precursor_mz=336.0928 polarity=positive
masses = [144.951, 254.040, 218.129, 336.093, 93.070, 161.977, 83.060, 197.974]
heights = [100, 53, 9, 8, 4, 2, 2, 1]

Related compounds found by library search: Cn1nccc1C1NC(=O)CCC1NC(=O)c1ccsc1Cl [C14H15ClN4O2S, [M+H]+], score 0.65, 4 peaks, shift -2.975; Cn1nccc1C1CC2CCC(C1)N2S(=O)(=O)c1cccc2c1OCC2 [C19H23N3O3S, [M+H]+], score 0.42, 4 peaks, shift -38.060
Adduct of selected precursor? [M+H]+
Assigned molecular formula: C16H18ClN3OS
Structure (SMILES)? Cc1cnn(C2CC3CCC(C2)N3C(=O)c2ccc(Cl)s2)c1
MS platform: Orbitrap ID-X
CE: 30% (normalized)
